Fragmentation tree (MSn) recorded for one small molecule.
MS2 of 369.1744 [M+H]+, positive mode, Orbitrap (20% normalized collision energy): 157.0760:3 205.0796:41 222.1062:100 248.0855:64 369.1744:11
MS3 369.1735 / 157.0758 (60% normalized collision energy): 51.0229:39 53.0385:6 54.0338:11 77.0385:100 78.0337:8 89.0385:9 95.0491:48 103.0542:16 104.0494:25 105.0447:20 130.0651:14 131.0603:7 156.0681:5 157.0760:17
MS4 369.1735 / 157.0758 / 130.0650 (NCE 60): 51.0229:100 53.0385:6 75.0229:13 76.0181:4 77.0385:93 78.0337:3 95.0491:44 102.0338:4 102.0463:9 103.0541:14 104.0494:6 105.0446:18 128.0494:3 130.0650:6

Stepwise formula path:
C20H25N4OS+, minus C10H16N2OS gives C10H9N2+, minus CHN gives C9H8N+
FORMULA	C20H24N4OS
SMILES	c12ccccc1[nH]c(C(CCSC)NC(=O)NCCc1ccccc1)n2
